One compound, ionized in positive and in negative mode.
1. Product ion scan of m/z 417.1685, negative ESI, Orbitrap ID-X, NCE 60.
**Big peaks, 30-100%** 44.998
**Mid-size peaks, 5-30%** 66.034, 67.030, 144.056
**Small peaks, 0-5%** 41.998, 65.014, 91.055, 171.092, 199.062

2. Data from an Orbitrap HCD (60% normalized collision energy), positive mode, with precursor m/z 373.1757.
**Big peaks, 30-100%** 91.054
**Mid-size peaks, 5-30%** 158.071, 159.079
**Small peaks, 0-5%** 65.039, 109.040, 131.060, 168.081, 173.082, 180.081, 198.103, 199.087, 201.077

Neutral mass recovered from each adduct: 372.1703 from 417.1685 as [M+HCOO]-; 372.1684 from 373.1757 as [M+H]+.
formula	C21H20N6O
fragments	from the [M+HCOO]- precursor, 144.056 C8H6N3-, 67.030 C3H3N2-, 66.034 C4H4N-
smiles	Cc1c(C(=O)NCc2ccc(-n3ccnc3)nc2)cnn1Cc1ccccc1
